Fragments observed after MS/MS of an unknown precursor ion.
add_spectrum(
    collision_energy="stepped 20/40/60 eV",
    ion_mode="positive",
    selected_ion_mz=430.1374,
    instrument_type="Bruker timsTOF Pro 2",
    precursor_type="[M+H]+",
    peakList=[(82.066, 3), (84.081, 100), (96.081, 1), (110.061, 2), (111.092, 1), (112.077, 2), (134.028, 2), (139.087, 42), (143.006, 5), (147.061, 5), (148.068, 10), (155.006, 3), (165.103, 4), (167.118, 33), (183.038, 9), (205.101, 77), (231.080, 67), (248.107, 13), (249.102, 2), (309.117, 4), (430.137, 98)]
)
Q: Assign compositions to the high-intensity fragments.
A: 309.117 C16H19ClFN2O+, 183.038 C10H9ClF+, 167.118 C9H15N2O+, 148.068 C10H9F+, 147.061 C10H8F+, 143.006 C7H5ClF+, 139.087 C7H11N2O+, 84.081 C5H10N+
Q: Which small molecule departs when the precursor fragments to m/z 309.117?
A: C3H7NO2S
Q: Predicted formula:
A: C19H25ClFN3O3S
Q: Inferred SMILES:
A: O=C(NCC1(c2ccc(F)cc2Cl)CC1)N1CCCC(N2CCCS2(=O)=O)C1
